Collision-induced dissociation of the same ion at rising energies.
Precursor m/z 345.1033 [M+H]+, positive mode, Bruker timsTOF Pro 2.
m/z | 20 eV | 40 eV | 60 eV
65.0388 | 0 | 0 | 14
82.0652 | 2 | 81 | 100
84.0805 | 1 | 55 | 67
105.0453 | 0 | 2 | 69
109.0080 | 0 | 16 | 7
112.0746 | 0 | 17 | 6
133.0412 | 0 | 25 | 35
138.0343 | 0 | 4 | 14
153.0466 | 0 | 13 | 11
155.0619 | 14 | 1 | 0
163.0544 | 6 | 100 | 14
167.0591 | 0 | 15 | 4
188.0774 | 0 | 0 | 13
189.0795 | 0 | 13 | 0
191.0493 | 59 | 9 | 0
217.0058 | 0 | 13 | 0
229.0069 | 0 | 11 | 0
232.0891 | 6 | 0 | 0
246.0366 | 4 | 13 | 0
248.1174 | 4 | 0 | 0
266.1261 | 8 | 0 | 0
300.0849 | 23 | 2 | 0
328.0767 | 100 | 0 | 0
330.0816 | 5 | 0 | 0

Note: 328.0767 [C13H15FN3O4S+] is the top peak at low CE, replaced by 82.0652 [C5H8N+] once the energy is high.
Question: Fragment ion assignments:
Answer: 328.0767 C13H15FN3O4S+; 155.0619 C7H8FN2O+; 153.0466 C7H6FN2O+; 112.0746 C6H10NO+; 84.0805 C5H10N+; 82.0652 C5H8N+; 65.0388 C5H5+
Question: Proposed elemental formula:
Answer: C13H17FN4O4S
Question: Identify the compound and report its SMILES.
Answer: N1(S(N)(=O)=O)CCC(C(=O)Nc2ccc(F)c(C(N)=O)c2)CC1
